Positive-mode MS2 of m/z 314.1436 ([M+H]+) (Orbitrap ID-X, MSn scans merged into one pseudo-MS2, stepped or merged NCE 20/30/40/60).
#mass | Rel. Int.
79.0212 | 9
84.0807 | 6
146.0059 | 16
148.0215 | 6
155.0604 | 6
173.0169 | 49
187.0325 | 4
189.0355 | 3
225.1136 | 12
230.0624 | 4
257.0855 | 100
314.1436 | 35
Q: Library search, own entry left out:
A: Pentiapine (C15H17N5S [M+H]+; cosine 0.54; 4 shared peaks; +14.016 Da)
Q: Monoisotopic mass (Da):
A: 313.1361
Q: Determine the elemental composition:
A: C16H19N5S
Q: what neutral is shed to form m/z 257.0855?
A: C3H7N
Q: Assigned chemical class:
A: Diazinanes / Piperazines
Q: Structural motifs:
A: tertiary amine, aniline nitrogen, benzene ring, piperazine, pyrimidine
Q: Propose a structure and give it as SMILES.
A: S1c2ccccc2Nc2c(C)nc(N3CCN(C)CC3)nc21
